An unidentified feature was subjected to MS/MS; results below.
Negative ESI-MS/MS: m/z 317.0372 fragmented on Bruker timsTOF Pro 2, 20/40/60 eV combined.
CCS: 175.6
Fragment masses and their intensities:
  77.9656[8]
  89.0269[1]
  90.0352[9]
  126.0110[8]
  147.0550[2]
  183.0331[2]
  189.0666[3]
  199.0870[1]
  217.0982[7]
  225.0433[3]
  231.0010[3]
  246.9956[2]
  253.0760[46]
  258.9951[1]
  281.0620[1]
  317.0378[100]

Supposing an [M-H]- ion, M works out to 317.0372 + 1.0073 = 318.0445 Da.
10 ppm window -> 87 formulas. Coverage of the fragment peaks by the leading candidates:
C12H15ClN2O4S +1.2 ppm, 100%
C11H15N2O5PS +1.7 ppm, 92%
C10H11FN4O5S +3.3 ppm, 90%
Note: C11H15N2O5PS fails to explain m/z 281.0620, but C12H15ClN2O4S accounts for it as C12H13N2O4S-.
The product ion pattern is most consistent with C12H15ClN2O4S (mass error +1.2 ppm, RDBE 6).
Assigned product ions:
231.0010 C8H8ClN2O2S-, loss of C4H6O2
126.0110 C6H5ClN-, loss of C6H9NO4S
90.0352 C6H4N-, loss of C6H10ClNO4S
77.9656 NO2S-, loss of C12H14ClNO2
Fragment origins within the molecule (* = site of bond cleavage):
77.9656 *S(N)(=O)=O
We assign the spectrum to 2-chloro-4-(3-hydroxy-3-methylpyrrolidine-1-carbonyl)benzene-1-sulfonamide, formula C12H15ClN2O4S, SMILES CC1(O)CCN(C(=O)c2ccc(S(N)(=O)=O)c(Cl)c2)C1.
